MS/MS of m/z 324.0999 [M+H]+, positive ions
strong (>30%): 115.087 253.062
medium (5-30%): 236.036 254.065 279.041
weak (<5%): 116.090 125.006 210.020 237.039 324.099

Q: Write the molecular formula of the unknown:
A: C12H16F3N3O2S
Q: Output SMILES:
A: CCNC(=O)NCCN=S(=O)(c1ccccc1)C(F)(F)F
Q: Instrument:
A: Bruker timsTOF Pro 2
Q: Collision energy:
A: 20 eV
Q: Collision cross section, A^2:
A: 164.6
